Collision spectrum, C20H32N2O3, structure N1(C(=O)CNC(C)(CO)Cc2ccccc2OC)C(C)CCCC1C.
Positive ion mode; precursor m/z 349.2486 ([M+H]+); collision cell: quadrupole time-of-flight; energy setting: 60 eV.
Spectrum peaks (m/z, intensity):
m_z = { 91.055, 93.070, 97.102, 114.128, 121.065, 146.073, 161.096 };
rel_int = { 100, 7, 6, 69, 32, 2, 2 };
